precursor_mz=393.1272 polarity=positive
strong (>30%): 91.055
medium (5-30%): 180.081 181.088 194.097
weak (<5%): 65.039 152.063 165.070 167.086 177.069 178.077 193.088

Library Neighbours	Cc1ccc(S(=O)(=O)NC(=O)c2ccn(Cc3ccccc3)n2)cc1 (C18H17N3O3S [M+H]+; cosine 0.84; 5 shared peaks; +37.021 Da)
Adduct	[M+H]+
Formula	C22H20N2O3S
Smiles	c1(NC(=O)CNS(=O)(=O)Cc2ccccc2)ccc2c(c1)Cc1ccccc1-2
Name	N-(9H-fluoren-2-yl)-2-(phenylmethanesulfonamido)acetamide
Instrument	Bruker timsTOF Pro 2
Collision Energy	60 eV
Ccs	199.0
